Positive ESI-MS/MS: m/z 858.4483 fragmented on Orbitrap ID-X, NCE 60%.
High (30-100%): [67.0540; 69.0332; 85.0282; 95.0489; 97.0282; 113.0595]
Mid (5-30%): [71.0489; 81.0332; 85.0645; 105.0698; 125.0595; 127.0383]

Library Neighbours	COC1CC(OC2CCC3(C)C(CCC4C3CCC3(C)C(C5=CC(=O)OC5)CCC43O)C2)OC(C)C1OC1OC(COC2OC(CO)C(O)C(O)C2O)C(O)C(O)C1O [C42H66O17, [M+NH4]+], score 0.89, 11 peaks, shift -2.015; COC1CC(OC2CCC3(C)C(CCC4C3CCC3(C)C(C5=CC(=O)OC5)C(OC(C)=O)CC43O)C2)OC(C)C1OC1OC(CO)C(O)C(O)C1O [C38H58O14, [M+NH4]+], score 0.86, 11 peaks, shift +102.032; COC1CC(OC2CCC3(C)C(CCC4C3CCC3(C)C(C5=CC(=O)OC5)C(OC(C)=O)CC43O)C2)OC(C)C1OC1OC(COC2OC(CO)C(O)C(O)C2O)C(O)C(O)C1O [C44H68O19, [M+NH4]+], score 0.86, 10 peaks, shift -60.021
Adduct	[M+NH4]+
Neutral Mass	840.4144
Formula	C42H64O17
Precursor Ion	C42H68NO17+
Fragments	113.0595 C6H9O2+, 97.0282 C5H5O2+, 95.0489 C6H7O+, 85.0645 C5H9O+, 85.0282 C4H5O2+, 71.0489 C4H7O+, 69.0332 C4H5O+, 67.0540 C5H7+
Np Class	Terpenoids; Steroids; Cardenolides
Smiles	OC1C(O)C(COC2OC(CO)C(O)C(O)C2O)OC(OC2C(C)OC(OC3CCC4(C)C(CCC56CCC(C7=CC(=O)OC7)C(C)(CCC54)C6=O)C3)CC2OC)C1O
Reported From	Nerium oleander
